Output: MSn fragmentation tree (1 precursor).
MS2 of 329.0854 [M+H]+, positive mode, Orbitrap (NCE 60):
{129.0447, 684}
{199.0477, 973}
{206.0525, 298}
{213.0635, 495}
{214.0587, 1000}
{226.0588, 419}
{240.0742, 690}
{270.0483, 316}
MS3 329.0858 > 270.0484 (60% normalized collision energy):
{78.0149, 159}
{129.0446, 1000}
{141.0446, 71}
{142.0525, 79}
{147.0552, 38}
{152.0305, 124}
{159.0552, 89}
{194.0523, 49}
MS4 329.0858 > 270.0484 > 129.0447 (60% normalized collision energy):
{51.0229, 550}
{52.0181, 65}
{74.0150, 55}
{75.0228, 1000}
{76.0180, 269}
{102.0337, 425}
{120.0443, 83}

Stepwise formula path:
C13H12F3N4O3+ -(C2H5NO)-> C11H7F3N3O2+ -(C3H2F3NO2)-> C8H5N2+
Which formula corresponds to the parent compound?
C13H11F3N4O3
Identify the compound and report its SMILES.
NC(=O)CC(Nc1nc(C(F)(F)F)nc2ccccc12)C(=O)O
What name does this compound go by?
3-carbamoyl-2-{[2-(trifluoromethyl)quinazolin-4-yl]amino}propanoic acid
